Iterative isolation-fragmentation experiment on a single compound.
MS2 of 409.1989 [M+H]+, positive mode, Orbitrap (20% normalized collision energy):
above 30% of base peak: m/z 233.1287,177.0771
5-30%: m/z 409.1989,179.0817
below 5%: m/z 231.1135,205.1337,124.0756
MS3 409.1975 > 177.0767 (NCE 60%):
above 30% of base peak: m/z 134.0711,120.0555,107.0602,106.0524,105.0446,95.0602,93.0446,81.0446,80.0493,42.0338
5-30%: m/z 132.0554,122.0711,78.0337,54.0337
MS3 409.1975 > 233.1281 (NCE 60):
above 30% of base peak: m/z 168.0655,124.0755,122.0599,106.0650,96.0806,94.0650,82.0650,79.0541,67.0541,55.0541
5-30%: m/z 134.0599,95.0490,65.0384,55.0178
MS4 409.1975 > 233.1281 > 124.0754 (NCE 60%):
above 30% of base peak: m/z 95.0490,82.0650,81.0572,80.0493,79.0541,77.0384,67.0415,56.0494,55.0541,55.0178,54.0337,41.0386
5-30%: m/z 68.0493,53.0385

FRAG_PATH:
C21H25N6O3+ -(C13H16N2O2)-> C8H9N4O+
C21H25N6O3+ -(C8H8N4O)-> C13H17N2O2+ -(C6H7NO)-> C7H10NO+
formula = C21H24N6O3
smiles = Cn1cc(-c2cnc(OC3CCN(C(=O)c4noc5c4CCCC5)CC3)nc2)cn1
